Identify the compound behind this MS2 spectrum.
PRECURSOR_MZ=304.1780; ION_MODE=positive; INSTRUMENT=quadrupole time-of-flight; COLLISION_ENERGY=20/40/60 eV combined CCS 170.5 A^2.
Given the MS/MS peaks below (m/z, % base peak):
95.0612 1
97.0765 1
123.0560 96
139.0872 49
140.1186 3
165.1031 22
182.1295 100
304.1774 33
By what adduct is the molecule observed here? [M+H]+
Ion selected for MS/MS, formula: C15H22N5O2+
Peak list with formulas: 182.1295 C9H16N3O+, 139.0872 C7H11N2O+, 123.0560 C6H7N2O+
Composition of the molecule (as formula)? C15H21N5O2
What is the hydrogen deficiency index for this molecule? 8
Functional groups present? amide, piperidine, pyrazole
2D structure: Cc1nnc(C2CCCN(C(=O)c3n[nH]c(C)c3C)C2C)o1
